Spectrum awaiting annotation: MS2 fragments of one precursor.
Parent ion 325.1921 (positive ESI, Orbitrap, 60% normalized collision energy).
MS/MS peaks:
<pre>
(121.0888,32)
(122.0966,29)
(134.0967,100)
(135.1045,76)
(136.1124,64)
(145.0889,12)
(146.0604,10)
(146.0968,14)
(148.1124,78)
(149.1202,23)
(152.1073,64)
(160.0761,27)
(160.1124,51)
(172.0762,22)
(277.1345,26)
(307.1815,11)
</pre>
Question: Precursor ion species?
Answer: [M]+
Question: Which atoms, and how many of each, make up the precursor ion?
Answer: C20H25N2O2+
Question: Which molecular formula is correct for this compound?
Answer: C20H25N2O2+
Question: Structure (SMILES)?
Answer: CC=C1C[N+]2(C)C3CC1C(CO)C2Cc1c3[nH]c2ccc(O)cc12
Question: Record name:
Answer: Spegatrine
Question: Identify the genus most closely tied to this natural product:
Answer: Rauvolfia
